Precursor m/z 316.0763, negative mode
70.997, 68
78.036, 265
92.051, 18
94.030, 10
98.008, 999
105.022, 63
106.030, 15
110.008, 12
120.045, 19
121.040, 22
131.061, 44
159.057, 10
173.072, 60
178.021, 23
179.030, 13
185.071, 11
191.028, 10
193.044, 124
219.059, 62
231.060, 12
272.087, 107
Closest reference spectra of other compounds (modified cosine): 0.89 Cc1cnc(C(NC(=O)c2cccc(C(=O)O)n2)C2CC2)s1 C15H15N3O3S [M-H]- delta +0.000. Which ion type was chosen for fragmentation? [M-H]-. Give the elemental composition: C15H15N3O3S. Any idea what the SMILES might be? c1sc(C(NC(=O)c2cccc(C(=O)O)n2)C2CC2)nc1C. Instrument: Bruker timsTOF Pro 2. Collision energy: 40 eV. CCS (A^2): 184.7.
